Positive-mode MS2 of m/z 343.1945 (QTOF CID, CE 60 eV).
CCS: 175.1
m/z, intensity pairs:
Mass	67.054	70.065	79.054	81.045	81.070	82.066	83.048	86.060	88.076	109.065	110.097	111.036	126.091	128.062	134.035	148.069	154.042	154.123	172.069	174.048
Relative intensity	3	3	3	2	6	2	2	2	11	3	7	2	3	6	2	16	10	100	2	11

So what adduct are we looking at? [M+H]+. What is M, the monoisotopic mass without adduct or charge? 342.1867. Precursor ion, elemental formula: C16H25F2N4O2+. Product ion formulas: 174.048 C6H6F2N3O+; 154.123 C9H16NO+; 148.069 C5H8F2N3+. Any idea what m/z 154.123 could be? C9H16NO+. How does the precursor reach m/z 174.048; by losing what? C10H19NO. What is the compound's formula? C16H24F2N4O2. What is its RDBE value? 6. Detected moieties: amide; tertiary amine; morpholine; pyrazole. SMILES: O=C(CC1(N2CCOCC2)CCCC1)Nc1ccn(CC(F)F)n1.
